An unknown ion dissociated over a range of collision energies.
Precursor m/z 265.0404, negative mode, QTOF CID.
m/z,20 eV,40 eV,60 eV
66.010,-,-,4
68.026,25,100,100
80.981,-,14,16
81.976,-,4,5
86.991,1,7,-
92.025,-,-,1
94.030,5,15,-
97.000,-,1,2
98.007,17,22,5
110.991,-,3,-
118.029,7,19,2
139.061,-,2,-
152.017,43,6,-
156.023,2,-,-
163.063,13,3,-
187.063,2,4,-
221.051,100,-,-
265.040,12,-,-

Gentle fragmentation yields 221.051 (C9H9N4OS-) as the main ion, while stronger fragmentation makes 68.026 (C2H2N3-) the main ion.
Adduct: [M-H]-
Formula: C10H10N4O3S
Smiles: O=C(CCn1cncn1)Nc1cc(C(=O)O)cs1
Name: 5-[3-(1H-1,2,4-triazol-1-yl)propanamido]thiophene-3-carboxylic acid
